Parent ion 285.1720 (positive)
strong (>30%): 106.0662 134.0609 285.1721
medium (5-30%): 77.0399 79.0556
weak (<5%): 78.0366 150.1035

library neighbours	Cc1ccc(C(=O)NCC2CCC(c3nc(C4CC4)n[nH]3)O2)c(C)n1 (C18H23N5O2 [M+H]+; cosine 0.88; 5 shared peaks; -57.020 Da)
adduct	[M+H]+
candidate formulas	C13H21FN4O2 (-0.5 ppm), C16H20N4O (+3.6 ppm), C8H24N6O3S (+5.9 ppm), C11H26FN2O3P (-6.3 ppm), C12H26ClFN2O2 (-6.9 ppm); 16 CHNOPSFCl formulas within 10 ppm
formula	C16H20N4O
smiles	CCc1cncc(C(=O)N2CCCC(c3ccn[nH]3)C2)c1
name	3-ethyl-5-[3-(1H-pyrazol-5-yl)piperidine-1-carbonyl]pyridine
instrument	Bruker timsTOF Pro 2
collision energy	20/40/60 eV combined
ccs	170.3
